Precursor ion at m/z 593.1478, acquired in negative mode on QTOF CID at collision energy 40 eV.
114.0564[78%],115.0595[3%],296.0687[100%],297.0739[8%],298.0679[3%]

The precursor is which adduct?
[2M-H]-
Neutral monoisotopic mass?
297.0768
Which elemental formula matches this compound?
C14H16ClNO4
Tentative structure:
COc1ccc(CC(=O)NC2(C(=O)O)CCC2)c(Cl)c1
